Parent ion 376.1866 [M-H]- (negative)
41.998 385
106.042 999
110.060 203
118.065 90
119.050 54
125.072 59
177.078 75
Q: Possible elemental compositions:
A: C20H28FN3OS (+0.4 ppm), C16H31ClF3NO3 (-1.5 ppm), C17H29F2N3O2S (-2.6 ppm), C19H27N3O5 (-3.2 ppm), C10H29FN7O5P (-3.5 ppm); 31 CHNOPSFCl formulas within 5 ppm
Q: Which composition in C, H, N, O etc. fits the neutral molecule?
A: C19H27N3O5
Q: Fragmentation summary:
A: 125.072 C6H9N2O-, 119.050 C8H7O-, 118.065 C8H8N-, 110.060 C6H8NO-, 41.998 CNO-
Q: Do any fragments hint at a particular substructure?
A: 41.998 = cyanate
Q: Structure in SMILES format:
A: C1CC(C(=O)NCCc2ccc(C(=O)O)cc2OC)CCN1C(=O)N(C)C
Q: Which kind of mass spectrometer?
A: Orbitrap ID-X
Q: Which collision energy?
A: NCE 60%
